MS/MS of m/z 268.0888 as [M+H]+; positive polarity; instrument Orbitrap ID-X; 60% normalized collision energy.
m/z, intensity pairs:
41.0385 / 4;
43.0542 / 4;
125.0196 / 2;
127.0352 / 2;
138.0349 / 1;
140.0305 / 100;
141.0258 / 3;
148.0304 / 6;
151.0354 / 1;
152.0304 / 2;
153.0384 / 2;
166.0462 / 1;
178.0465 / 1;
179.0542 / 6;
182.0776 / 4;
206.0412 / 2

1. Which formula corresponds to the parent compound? C12H11F2N3O2
2. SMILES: CC(C)c1c(C(=O)O)nnn1-c1ccc(F)cc1F
